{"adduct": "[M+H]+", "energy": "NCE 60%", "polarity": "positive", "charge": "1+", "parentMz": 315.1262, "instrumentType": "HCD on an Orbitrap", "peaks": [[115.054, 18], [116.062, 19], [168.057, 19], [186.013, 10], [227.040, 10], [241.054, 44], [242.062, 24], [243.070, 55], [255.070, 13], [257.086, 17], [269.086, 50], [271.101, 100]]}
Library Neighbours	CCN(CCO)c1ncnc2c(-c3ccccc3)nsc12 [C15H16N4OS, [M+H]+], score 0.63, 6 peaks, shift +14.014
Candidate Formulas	C15H22O5S (+0.4 ppm), C9H15FN10S (+1.1 ppm), C8H22N6O3S2 (-1.8 ppm), C16H18N4OS (-3.8 ppm), C17H24Cl2O (-4.8 ppm); 23 CHNOPSFCl formulas within 5 ppm
Formula	C16H18N4OS
Precursor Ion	C16H19N4OS+
Groups	nitrile; pyridine; morpholine; thiophene
Smiles	N#Cc1sc2nc(N3CCOCC3)c3c(c2c1N)CCCC3
